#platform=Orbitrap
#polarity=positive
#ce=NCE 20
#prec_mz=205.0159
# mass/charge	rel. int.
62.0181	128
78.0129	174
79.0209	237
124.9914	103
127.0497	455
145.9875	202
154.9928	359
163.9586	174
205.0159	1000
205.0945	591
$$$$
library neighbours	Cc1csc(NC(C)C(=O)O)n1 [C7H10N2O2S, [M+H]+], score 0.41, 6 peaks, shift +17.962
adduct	[M+H-H2O]+
formula	C10H7ClN2O2
smiles	O=C(O)c1cn[nH]c1-c1cccc(Cl)c1
